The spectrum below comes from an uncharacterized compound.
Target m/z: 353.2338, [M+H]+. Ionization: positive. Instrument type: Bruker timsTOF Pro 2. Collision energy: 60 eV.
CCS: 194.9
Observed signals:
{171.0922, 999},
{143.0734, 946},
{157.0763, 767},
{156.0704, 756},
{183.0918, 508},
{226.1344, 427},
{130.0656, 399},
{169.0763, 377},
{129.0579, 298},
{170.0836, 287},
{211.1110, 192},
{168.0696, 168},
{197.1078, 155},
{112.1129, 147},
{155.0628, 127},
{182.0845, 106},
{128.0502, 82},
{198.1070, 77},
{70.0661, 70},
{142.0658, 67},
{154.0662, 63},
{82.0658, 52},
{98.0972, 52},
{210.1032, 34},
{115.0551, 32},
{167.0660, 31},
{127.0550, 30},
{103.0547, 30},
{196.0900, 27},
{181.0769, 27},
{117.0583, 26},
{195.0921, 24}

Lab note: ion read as [M+H]+, so M = 353.2338 - 1.0073 = 352.2265 Da.
10 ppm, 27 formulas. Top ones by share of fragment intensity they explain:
C21H28N4O +0.6 ppm, 100%
C11H26F2N10O +1.7 ppm, 79%
C13H32N6O3S +2.5 ppm, 56%
C19H33N2O2P -4.1 ppm, 47%
C14H25FN10 +5.0 ppm, 75%
C21H28N4O accounts for the largest share of fragment intensity and is selected (+0.6 ppm, RDBE 10).
Fragment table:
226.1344 C14H16N3+, loss of C7H13NO
183.0918 C12H11N2+, loss of C9H18N2O
171.0922 C11H11N2+, loss of C10H18N2O
157.0763 C10H9N2+, loss of C11H20N2O
156.0704 C10H8N2+, loss of C11H21N2O
Final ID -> CC1CCCCN1C(=O)CN1CCN(c2ccnc3ccccc23)CC1 | C21H28N4O
